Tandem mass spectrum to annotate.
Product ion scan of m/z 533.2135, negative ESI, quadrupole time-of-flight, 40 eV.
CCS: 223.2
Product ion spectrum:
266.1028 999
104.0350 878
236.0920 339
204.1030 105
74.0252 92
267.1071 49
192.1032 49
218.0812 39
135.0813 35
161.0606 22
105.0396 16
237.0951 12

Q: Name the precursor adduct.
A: [2M-H]-
Q: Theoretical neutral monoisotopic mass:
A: 267.1107
Q: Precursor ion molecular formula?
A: C26H33N2O10-
Q: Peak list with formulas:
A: 266.1028 C13H16NO5-, 236.0920 C12H14NO4-, 204.1030 C12H14NO2-, 104.0350 C3H6NO3-, 74.0252 C2H4NO2-
Q: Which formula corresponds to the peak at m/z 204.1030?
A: C12H14NO2-
Q: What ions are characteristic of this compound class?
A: 74.0252 = glycinate
Q: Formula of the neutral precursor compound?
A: C13H17NO5
Q: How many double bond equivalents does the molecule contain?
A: 6
Q: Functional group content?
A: carboxylic acid, amide, alcohol, methoxy, benzene ring
Q: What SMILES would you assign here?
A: COc1cc(CC(=O)NC(CO)C(=O)O)ccc1C
